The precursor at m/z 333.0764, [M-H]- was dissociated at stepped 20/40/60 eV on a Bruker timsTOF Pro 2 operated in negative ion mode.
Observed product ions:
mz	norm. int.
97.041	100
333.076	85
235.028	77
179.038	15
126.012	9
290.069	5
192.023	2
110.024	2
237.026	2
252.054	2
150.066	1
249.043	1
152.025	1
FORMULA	C15H15ClN4O3
SMILES	Cc1cc(NC(=O)NC2CCN(c3ccc(Cl)cc3)C2=O)on1
NAME	1-[1-(4-chlorophenyl)-2-oxopyrrolidin-3-yl]-3-(3-methyl-1,2-oxazol-5-yl)urea
